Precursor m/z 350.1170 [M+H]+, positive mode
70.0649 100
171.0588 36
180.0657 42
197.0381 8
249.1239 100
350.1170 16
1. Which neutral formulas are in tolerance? C16H19N3O4S (+0.3 ppm), C11H17ClF5N5 (+1.3 ppm), C8H19Cl2F2N9 (-3.2 ppm); 46 CHNOPSFCl formulas within 5 ppm
2. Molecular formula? C16H19N3O4S
3. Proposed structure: COc1cc(NC(=O)N2CCC(Oc3nccs3)C2)cc(OC)c1
4. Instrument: Orbitrap ID-X
5. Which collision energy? NCE 15
